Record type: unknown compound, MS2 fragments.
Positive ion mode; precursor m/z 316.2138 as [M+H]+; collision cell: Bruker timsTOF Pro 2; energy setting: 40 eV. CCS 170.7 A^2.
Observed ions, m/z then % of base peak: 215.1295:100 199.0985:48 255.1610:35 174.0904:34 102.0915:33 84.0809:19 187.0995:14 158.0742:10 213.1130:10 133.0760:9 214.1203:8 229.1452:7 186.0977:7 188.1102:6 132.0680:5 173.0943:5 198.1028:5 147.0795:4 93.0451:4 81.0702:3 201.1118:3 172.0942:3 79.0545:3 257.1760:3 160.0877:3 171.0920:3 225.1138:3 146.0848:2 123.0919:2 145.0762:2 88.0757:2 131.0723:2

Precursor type [M+H]+; M(neutral) = 316.2138 - 1.0073 = 315.2065 Da.
10 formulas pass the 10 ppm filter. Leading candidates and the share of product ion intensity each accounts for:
C17H25N5O +1.9 ppm, 94%
C15H30N3O2P -3.3 ppm, 74%
C16H30ClN3O -3.9 ppm, 70%
Given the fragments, C17H25N5O is the most plausible formula (+1.9 ppm; RDBE 8).
With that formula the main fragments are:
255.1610 C15H19N4+, loss of C2H7NO
229.1452 C13H17N4+, loss of C4H9NO
215.1295 C12H15N4+, loss of C5H11NO
213.1130 C12H13N4+, loss of C5H13NO
199.0985 C11H11N4+, loss of C6H15NO
187.0995 C10H11N4+, loss of C7H15NO
133.0760 C8H9N2+, loss of C9H17N3O
102.0915 C5H12NO+, loss of C12H14N4
84.0809 C5H10N+, loss of C12H16N4O
The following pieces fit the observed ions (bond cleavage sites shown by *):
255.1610 *C(C)CN(CC(*)C)c1cccc(-n2cc(C)cn2)n1
199.0985 *CN(C*)c1cccc(-n2cc(C)cn2)n1
Conclusion: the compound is Cc1cnn(-c2cccc(N3CC(C)N(CCO)C(C)C3)n2)c1, formula C17H25N5O.
